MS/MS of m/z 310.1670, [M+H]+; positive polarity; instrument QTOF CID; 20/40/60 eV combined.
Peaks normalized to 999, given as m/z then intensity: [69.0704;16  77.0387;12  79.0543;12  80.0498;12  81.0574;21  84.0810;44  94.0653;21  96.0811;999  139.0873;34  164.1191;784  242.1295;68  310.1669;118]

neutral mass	309.1590
precursor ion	C17H20N5O+
fragments	242.1295 C14H16N3O+, 164.1191 C9H14N3+, 96.0811 C6H10N+
formula	C17H19N5O
rdbe	11
groups	tertiary amine; benzene ring; pyrrolidine; pyrazole
smiles	c1ccc(-c2nnc(CN3CCCC3Cn3cccn3)o2)cc1
